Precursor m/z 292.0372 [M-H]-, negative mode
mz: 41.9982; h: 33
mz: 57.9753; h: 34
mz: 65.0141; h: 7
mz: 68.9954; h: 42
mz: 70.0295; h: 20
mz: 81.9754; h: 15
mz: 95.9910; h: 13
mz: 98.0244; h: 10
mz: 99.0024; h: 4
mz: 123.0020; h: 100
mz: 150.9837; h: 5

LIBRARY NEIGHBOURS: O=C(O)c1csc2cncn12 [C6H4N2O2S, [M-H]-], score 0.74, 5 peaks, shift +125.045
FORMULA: C10H10F3N3O2S
SMILES: CC(O)(CNC(=O)c1csc2cncn12)C(F)(F)F
INSTRUMENT: Orbitrap ID-X
COLLISION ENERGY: NCE 60%
